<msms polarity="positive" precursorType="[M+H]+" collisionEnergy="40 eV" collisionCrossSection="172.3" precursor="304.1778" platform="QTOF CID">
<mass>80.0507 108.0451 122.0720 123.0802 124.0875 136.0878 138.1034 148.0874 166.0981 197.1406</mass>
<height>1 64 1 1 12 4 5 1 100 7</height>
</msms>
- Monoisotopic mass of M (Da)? 303.1695
- What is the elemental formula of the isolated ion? C15H22N5O2+
- Interpreted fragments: 197.1406 C9H17N4O+, 166.0981 C8H12N3O+, 138.1034 C7H12N3+, 136.0878 C7H10N3+, 124.0875 C6H10N3+, 108.0451 C6H6NO+
- Can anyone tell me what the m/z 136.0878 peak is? C7H10N3+
- Loss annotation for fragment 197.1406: C6H5NO
- From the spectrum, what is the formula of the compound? C15H21N5O2
- Determine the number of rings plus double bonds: 8
- Identify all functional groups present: amide
- Candidate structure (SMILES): Cc1n[nH]c(C2CCOC2CN(C)C(=O)c2cc[nH]c2C)n1
